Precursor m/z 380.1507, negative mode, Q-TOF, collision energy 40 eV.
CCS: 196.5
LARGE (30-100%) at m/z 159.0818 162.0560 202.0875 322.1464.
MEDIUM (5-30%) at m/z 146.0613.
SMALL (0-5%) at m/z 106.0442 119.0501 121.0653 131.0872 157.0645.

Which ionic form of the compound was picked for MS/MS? [M-H]-
Assigned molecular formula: C22H23NO5
Report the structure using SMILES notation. Cc1ccc(C)c2c(C)c(C(=O)NCCc3ccc(OCC(=O)O)cc3)oc12
